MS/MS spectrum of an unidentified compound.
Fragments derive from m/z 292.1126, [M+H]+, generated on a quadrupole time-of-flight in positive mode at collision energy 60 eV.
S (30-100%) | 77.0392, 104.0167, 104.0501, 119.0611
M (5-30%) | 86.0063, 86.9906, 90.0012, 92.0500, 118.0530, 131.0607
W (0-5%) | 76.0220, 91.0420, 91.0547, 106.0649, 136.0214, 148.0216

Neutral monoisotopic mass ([M+H]+): 292.1126 - 1.0073 = 291.1053 Da
Accurate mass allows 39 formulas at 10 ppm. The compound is C14H17N3O2S (+4.0 ppm, 8 rings plus double bonds).
Consistent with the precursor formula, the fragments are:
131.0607 C8H7N2+, loss of C6H11NO2S
119.0611 C7H7N2+, loss of C7H11NO2S
118.0530 C7H6N2+, loss of C7H12NO2S
104.0167 C3H6NOS+, loss of C11H12N2O
90.0012 C2H4NOS+, loss of C12H14N2O
86.9906 C3H3OS+, loss of C11H15N3O
86.0063 C3H4NS+, loss of C11H14N2O2
77.0392 C6H5+, loss of C8H13N3O2S; phenyl
Cleavage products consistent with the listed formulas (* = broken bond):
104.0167 *CSCC(=O)N*
90.0012 *NC(=O)CS*
86.9906 *CSCC(*)=O
77.0392 *c1ccccc1
Spectrum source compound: CC(C)NC(=O)CSCc1nc(-c2ccccc2)no1, C14H17N3O2S.
